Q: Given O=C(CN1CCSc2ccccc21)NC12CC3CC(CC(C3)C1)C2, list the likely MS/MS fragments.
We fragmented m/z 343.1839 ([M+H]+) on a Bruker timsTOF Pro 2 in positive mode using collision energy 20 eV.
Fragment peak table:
+++ (over 30%): 135.1173 343.1844
++ (5 to 30%): 164.0534 207.0590
+ (up to 5%): 298.1617
CCS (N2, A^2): 189.3
